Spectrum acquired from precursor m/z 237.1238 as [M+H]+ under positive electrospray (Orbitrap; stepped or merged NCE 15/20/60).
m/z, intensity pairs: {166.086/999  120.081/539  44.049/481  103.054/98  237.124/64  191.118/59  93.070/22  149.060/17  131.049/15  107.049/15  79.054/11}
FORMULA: C12H16N2O3
SMILES: c1ccccc1CC(NC(=O)C(C)N)C(=O)O
NAME: Ala-phe
